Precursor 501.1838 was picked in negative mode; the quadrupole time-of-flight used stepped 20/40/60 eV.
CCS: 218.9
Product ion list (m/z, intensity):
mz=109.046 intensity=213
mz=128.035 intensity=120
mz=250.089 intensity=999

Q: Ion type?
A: [2M-H]-
Q: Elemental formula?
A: C13H14FNO3
Q: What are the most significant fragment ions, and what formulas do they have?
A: 250.089 C13H13FNO3-; 128.035 C5H6NO3-; 109.046 C7H6F-
Q: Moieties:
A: carboxylic acid, amide, benzene ring, aryl fluoride
Q: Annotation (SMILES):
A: O=C(O)C1CC1C(=O)NCCc1cccc(F)c1
